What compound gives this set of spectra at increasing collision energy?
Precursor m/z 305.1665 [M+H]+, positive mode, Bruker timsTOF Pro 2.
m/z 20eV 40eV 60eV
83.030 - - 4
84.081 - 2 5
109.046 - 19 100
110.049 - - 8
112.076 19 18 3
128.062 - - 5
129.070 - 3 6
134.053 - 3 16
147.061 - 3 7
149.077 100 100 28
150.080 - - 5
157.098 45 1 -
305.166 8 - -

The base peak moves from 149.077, C10H10F+, at the lowest energy to 109.046, C7H6F+, at the highest.
{"formula": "C17H21FN2O2", "smiles": "CN1C(=O)CCCC1C(=O)NC1CCCc2cc(F)ccc21", "name": "N-[(1S)-6-fluoro-1,2,3,4-tetrahydronaphthalen-1-yl]-1-methyl-6-oxopiperidine-2-carboxamide"}
